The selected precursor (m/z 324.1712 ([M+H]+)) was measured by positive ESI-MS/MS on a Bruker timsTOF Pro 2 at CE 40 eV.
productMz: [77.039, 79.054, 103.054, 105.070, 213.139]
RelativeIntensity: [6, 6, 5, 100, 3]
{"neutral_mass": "323.1634", "formula": "C19H21N3O2", "fragments": "213.139 C14H17N2+, 105.070 C8H9+, 103.054 C8H7+, 79.054 C6H7+, 77.039 C6H5+", "diagnostic_ions": "77.039 = phenyl", "smiles": "Cc1ccccc1CNc1ccccc1NC(=O)C1CCC(=O)N1"}
